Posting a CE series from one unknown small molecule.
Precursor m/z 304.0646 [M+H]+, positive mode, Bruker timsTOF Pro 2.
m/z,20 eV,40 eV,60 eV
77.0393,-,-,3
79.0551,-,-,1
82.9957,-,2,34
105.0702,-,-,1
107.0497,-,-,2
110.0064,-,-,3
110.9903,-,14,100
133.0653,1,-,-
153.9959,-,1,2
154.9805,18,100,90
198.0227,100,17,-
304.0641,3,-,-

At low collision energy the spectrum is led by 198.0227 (C8H8NO3S+); at high energy, 110.9903 (C5H3OS+) takes over.
formula: C15H13NO4S
smiles: O=C(O)c1ccc(C(=O)N2CCOc3ccccc3C2)s1
